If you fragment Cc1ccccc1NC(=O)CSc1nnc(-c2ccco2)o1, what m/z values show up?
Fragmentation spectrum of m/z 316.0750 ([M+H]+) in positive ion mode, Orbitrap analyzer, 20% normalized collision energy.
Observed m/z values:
95.013 (9), 149.034 (100), 155.027 (10, C6H7N2OS+), 209.001 (22, C8H5N2O3S+), 238.097 (11), 248.049 (6, C11H10N3O2S+), 298.064 (13, C15H12N3O2S+), 316.075 (68, C15H14N3O3S+)
